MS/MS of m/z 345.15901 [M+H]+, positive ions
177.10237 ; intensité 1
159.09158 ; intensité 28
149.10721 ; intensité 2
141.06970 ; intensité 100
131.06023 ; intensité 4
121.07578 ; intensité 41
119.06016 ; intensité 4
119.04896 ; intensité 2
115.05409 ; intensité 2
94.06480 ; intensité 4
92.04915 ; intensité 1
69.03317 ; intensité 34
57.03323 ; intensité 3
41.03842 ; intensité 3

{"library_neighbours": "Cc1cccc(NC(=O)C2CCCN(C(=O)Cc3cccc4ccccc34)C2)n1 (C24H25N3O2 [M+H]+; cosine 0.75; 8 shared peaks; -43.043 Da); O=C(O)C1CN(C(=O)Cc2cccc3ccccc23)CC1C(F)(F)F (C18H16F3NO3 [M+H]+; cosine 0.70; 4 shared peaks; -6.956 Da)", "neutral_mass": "344.1525", "formula": "C22H20N2O2", "precursor_ion": "C22H21N2O2+", "name": "3-methyl-5-[2-(naphthalen-1-yl)acetyl]-2,3,4,5-tetrahydro-1H-1,5-benzodiazepin-2-one", "smiles": "CC1CN(C(=O)Cc2cccc3ccccc23)c2ccccc2NC1=O", "instrument": "Orbitrap ID-X", "collision_energy": "NCE 60"}
